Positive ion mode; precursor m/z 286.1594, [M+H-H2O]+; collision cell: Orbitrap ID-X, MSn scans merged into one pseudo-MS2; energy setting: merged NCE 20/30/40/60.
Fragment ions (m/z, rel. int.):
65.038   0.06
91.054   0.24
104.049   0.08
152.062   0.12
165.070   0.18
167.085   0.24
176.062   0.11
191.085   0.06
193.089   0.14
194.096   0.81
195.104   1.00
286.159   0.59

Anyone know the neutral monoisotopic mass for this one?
303.1623
Which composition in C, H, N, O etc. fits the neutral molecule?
C21H21NO
Fragment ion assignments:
195.104 C14H13N+, 194.096 C14H12N+, 193.089 C14H11N+, 176.062 C14H8+, 167.085 C13H11+, 165.070 C13H9+, 104.049 C7H6N+, 91.054 C7H7+
What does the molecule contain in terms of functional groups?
alcohol; primary amine; benzene ring
Resolved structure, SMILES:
NC(Cc1ccccc1)C(O)(c1ccccc1)c1ccccc1
